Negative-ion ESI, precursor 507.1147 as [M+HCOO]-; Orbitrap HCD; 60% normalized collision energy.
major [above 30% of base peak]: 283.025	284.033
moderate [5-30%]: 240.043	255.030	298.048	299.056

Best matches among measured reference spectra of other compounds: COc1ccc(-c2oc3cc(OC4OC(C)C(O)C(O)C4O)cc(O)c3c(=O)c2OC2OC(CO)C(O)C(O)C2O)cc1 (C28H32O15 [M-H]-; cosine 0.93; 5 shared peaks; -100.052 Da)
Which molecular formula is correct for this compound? C22H22O11
What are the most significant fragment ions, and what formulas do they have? 299.056 C16H11O6-; 298.048 C16H10O6-; 284.033 C15H8O6-; 283.025 C15H7O6-; 255.030 C14H7O5-
Which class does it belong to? Phenylpropanoids and polyketides / Isoflavonoids
Metabolite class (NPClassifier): Shikimates and Phenylpropanoids; Isoflavonoids; Isoflavones
Which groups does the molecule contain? phenol, alcohol, methoxy, glycoside, benzene ring
Any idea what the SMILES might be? COc1c(OC2OC(CO)C(O)C(O)C2O)cc2occ(-c3ccc(O)cc3)c(=O)c2c1O
Common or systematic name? Tectoridin
Which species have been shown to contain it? Iris domestica, Iris tectorum and 10 more
